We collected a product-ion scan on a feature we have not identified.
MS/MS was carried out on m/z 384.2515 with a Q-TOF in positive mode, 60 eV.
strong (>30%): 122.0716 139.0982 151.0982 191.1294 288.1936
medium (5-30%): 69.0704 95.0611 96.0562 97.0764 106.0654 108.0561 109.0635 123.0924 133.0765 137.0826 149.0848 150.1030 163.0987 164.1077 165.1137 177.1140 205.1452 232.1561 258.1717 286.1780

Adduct [M+H]+ -> M = 384.2515 - 1.0073 = 383.2442 Da
At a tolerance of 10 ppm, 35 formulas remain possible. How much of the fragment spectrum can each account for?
C17H30FN7O2 -0.7 ppm, 88%
C18H34N5O2P -2.1 ppm, 96%
C20H29N7O +2.3 ppm, 100%
C19H34ClN5O -2.5 ppm, 84%
C17H33N7OS -6.5 ppm, 88%
With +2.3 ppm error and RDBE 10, C20H29N7O fits the fragments better than the alternatives.
Observed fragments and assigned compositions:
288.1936 C14H22N7+, loss of C6H8O
191.1294 C10H15N4+, loss of C10H15N3O
177.1140 C9H13N4+, loss of C11H17N3O
165.1137 C8H13N4+, loss of C12H17N3O
151.0982 C7H11N4+, loss of C13H19N3O
139.0982 C6H11N4+, loss of C14H19N3O
122.0716 C6H8N3+, loss of C14H22N4O
Which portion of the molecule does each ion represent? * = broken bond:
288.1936 *Nc1c[nH]nc1C1CCCN(c2ccnc(N(C)C)n2)C1
139.0982 *N(*)c1ccnc(N(C)C)n1
122.0716 *c1ccnc(N(C)C)n1
Candidate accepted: CN(C)c1nccc(N2CCCC(c3n[nH]cc3NC(=O)C3CCCC3)C2)n1, C20H29N7O.
